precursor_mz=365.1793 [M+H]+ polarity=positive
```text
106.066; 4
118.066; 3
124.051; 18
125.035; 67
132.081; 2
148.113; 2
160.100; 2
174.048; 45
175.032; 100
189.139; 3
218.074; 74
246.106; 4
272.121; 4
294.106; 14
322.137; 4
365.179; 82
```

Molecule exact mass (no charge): 364.1711. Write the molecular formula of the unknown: C18H22F2N4O2. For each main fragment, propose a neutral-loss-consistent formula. 294.106 C14H14F2N3O2+, 218.074 C8H10F2N3O2+, 175.032 C6H5F2N2O2+, 174.048 C6H6F2N3O+, 125.035 C5H5N2O2+. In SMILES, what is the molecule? C1CN(C(=O)c2cc(OC(F)F)n(C)n2)C(CC)CN1c1ccccc1. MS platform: Bruker timsTOF Pro 2. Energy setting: 20/40/60 eV combined. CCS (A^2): 187.7.
